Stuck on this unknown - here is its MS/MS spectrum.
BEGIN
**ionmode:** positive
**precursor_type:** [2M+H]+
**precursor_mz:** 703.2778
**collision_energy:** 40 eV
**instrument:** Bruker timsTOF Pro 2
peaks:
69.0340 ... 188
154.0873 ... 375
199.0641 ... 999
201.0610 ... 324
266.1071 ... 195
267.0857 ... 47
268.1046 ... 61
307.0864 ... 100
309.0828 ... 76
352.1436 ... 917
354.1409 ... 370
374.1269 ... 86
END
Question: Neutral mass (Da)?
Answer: 351.1350
Question: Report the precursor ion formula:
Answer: C34H45Cl2N6O6+
Question: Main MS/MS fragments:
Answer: 199.0641 C9H12ClN2O+; 154.0873 C8H12NO2+; 69.0340 C4H5O+
Question: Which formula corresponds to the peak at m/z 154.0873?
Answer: C8H12NO2+
Question: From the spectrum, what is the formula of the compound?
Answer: C17H22ClN3O3
Question: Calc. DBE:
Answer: 8
Question: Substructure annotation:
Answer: amide, benzene ring, aryl chloride
Question: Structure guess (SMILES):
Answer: CN(C)C(=O)c1cc(NC(=O)CCCNC(=O)C2CC2)ccc1Cl
